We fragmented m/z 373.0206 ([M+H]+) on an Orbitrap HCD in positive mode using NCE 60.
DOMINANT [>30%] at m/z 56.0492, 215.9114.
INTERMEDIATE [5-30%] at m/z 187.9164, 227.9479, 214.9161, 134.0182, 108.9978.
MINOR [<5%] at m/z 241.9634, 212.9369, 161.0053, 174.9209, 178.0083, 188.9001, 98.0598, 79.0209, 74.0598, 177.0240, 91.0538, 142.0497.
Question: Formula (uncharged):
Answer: C14H17BrN2O3S
Question: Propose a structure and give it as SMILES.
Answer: CC1=C(C(=O)OC(C)C)C(c2ccc(Br)s2)NC(=O)N1C
